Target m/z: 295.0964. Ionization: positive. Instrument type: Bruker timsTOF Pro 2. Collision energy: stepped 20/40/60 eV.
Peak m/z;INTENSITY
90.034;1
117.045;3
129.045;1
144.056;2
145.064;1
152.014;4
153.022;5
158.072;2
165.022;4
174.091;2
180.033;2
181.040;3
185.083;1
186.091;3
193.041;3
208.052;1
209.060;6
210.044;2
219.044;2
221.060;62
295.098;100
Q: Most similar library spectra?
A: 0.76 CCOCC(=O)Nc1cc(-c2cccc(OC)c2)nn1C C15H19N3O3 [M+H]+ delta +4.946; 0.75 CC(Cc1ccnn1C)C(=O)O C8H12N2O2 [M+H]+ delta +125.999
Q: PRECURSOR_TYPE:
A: [M+H]+
Q: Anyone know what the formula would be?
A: C13H15ClN4O2
Q: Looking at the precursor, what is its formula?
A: C13H16ClN4O2+
Q: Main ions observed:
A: 221.060 C10H10ClN4+; 209.060 C9H10ClN4+
Q: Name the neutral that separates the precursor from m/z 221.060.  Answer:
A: C3H6O2
Q: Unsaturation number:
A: 8
Q: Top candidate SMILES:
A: CCOCC(=O)Nc1ccc(-c2n[nH]c(C)n2)c(Cl)c1
